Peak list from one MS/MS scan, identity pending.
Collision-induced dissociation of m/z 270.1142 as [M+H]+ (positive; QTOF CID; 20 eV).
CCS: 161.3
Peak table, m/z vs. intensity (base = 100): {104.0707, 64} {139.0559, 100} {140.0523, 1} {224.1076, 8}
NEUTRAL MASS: 269.1063
PRECURSOR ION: C13H17FNO4+
FRAGMENTS: 224.1076 C12H15FNO2+; 139.0559 C8H8FO+; 104.0707 C4H10NO2+
NEUTRAL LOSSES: CH2O2 (formic acid (or H2O + CO)) to 224.1076
FORMULA: C13H16FNO4
RDBE: 6
GROUPS: carboxylic acid; amide; methoxy; benzene ring; aryl fluoride
SMILES: CCC(NC(=O)Cc1ccc(OC)c(F)c1)C(=O)O
